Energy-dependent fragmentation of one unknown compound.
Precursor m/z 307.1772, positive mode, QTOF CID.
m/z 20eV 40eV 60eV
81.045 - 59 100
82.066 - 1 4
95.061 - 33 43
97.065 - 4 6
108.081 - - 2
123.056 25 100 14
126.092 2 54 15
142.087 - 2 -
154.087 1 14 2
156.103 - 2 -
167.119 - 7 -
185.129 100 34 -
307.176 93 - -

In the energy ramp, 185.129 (C9H17N2O2+) starts as the base peak and 81.045 (C4H5N2+) ends as it.
Which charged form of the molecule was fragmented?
[M+H]+
Deduce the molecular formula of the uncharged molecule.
C15H22N4O3
Report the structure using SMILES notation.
c1nc(CCC(=O)N2CC3COCCC3(C(=O)NC)C2)c[nH]1
